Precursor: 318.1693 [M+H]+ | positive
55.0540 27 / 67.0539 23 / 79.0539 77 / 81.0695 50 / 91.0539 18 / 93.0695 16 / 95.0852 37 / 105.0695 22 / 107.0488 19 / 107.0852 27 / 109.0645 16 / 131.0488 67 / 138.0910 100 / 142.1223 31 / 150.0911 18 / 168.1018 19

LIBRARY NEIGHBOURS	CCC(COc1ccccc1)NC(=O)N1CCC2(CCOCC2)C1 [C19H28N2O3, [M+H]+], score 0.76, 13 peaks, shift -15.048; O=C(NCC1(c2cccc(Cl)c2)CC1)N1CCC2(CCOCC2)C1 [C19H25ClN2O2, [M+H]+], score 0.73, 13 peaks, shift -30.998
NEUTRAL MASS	317.1627
CANDIDATE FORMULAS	C13H23F4NO3 (+1.9 ppm), C18H23NO4 (-2.2 ppm), C11H20FN7O3 (+2.7 ppm), C9H22F3N7S (+3.4 ppm); 13 CHNOPSFCl formulas within 5 ppm
FORMULA	C18H23NO4
FRAGMENTS	138.0910 C8H12NO+; 131.0488 C9H7O+; 95.0852 C7H11+; 81.0695 C6H9+; 79.0539 C6H7+
SMILES	C1CC2(CCO1)CCN(C(=O)CC(C(=O)O)c1ccccc1)C2
INSTRUMENT	Orbitrap ID-X
COLLISION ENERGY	60% (normalized)
